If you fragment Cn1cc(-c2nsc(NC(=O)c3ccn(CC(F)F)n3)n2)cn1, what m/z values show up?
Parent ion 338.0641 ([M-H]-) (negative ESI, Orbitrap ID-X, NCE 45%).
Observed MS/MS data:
high, over 30%: 199.0423
mid, 5 to 30%: 91.0293	111.0355	131.0416	179.0363
